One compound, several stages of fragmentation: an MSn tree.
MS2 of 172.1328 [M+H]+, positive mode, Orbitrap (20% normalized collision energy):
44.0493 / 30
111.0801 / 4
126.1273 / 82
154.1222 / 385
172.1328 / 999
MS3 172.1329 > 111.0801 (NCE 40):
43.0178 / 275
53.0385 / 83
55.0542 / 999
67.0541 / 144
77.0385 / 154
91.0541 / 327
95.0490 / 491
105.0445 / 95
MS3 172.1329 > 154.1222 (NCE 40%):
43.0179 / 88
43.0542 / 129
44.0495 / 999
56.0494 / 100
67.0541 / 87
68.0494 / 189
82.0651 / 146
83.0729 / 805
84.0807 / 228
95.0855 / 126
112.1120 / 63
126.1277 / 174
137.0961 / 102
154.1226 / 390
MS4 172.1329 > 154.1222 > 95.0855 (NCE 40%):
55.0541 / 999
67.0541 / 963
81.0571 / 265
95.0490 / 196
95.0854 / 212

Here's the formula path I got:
C9H18NO2+ -(C2H7NO)-> C7H11O+
C9H18NO2+ -(H2O)-> C9H16NO+ -(C2H5NO)-> C7H11+
FORMULA: C9H17NO2
SMILES: CC(C)(C(=O)O)C1CCCNC1
